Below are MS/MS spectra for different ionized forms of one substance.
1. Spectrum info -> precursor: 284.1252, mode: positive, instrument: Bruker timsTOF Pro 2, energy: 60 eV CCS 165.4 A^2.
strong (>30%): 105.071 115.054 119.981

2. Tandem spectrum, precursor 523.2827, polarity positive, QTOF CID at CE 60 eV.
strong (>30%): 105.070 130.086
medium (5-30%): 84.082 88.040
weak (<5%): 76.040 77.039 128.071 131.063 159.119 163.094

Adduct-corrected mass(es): 261.1360 from 284.1252 as [M+Na]+, 261.1377 from 523.2827 as [2M+H]+.
{"formula": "C15H19NO3", "fragments": "from the [2M+H]+ precursor, 130.086 C6H12NO2+; 105.070 C8H9+; 88.040 C3H6NO2+; 84.082 C5H10N+; 76.040 C2H6NO2+", "smiles": "Cc1ccc(CC(=O)N(CC(=O)O)C2CCC2)cc1"}
